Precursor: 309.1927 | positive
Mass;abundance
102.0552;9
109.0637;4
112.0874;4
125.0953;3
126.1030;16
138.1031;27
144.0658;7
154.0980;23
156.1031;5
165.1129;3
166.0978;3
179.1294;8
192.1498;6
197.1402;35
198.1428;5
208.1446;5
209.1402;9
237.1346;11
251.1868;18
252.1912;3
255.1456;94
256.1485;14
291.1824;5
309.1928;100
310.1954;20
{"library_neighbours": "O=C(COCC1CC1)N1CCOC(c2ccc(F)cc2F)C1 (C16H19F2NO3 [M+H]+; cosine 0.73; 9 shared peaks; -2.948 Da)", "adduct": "[M+H]+", "candidate_formulas": "C15H24N4O3 (+1.9 ppm), C13H26F2N4S (+2.6 ppm), C12H28N4O3S (-9.0 ppm), C13H23F3N4O (+9.8 ppm); 15 CHNOPSFCl formulas within 10 ppm", "formula": "C15H24N4O3", "smiles": "CCCc1n[nH]c(C2CN(C(=O)COCC3CC3)CCO2)n1", "instrument": "Bruker timsTOF Pro 2", "collision_energy": "20/40/60 eV combined", "ccs": "171.8"}
